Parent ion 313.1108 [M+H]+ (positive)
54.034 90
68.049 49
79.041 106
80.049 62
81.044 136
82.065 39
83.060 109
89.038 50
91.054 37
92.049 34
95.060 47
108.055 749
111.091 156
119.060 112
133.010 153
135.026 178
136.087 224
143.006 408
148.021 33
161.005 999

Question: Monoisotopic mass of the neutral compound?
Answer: 312.1045
Question: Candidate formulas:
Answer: C8H20N6O3S2 (-1.0 ppm), C9H13FN10S (+1.9 ppm), C16H16N4OS (-3.1 ppm); 26 CHNOPSFCl formulas within 5 ppm
Question: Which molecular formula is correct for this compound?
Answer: C16H16N4OS
Question: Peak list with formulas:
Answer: 161.005 C9H5OS+, 136.087 C7H10N3+, 108.055 C5H6N3+
Question: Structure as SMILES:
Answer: CCn1ncc(C=NNC(=O)c2csc3ccccc23)c1C
Question: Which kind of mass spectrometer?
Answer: Orbitrap ID-X
Question: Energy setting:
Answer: 60% (normalized)
